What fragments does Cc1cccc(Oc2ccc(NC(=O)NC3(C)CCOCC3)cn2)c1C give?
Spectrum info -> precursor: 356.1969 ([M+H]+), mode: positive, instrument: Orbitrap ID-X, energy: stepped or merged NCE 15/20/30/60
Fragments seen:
[(79.0542; 171) [C6H7+], (81.0447; 36) [C4H5N2+], (91.0543; 31) [C7H7+], (95.0492; 39) [C6H7O+], (103.0542; 90) [C8H7+], (105.0699; 573) [C8H9+], (106.0777; 57) [C8H10+], (107.0240; 24) [C5H3N2O+], (109.0397; 40) [C5H5N2O+], (111.0553; 23) [C5H7N2O+], (116.1068; 25) [C6H14NO+], (137.0347; 59) [C6H5N2O2+], (215.1182; 77) [C13H15N2O+], (241.0972; 867) [C14H13N2O2+], (258.1236; 111) [C14H16N3O2+], (356.1965; 999) [C20H26N3O3+]]
